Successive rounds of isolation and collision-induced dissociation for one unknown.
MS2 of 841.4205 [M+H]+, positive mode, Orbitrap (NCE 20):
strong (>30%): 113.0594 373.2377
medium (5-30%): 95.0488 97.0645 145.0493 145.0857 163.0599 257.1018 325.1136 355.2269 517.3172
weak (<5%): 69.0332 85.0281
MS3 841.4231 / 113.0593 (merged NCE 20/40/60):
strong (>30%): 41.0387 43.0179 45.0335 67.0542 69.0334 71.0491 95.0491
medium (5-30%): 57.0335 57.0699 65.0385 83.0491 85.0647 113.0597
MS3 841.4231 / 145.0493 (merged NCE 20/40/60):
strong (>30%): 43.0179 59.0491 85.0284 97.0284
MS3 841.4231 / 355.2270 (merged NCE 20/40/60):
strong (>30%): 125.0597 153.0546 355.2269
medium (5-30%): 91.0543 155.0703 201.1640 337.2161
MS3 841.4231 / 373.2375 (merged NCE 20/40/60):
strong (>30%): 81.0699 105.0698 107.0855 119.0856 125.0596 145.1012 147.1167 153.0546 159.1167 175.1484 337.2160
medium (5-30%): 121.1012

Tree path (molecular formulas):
C42H65O17+, minus C36H56O15 gives C6H9O2+
C42H65O17+, minus C36H56O13 gives C6H9O4+
C42H65O17+, minus C19H34O14 gives C23H31O3+
C42H65O17+, minus C19H32O13 gives C23H33O4+
Question: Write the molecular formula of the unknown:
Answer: C42H64O17
Question: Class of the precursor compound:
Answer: Carbohydrates and carbohydrate conjugates
Question: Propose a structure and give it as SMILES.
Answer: COC1CC(OC2CCC3(C)C(CCC45CCC(C6=CC(=O)OC6)C(C)(CCC43)C5=O)C2)OC(C)C1OC1OC(COC2OC(CO)C(O)C(O)C2O)C(O)C(O)C1O
